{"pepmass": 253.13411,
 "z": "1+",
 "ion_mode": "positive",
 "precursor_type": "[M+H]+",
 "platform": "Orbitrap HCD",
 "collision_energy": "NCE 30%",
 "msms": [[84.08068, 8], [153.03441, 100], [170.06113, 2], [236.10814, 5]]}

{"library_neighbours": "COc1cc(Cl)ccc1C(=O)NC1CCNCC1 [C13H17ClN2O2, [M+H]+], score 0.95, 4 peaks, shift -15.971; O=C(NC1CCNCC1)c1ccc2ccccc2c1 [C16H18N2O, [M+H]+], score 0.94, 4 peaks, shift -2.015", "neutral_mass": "252.1274", "candidate_formulas": "C8H18ClFN6 (+1.1 ppm), C16H16N2O (+2.3 ppm), C13H17FN2O2 (-2.3 ppm), C6H17FN8S (-5.0 ppm); 8 CHNOPSFCl formulas within 5 ppm", "formula": "C13H17FN2O2", "precursor_ion": "C13H18FN2O2+", "groups": "amide, methoxy, primary amine, benzene ring, aryl fluoride", "smiles": "COc1ccc(C(=O)NCC2(CN)CC2)cc1F"}
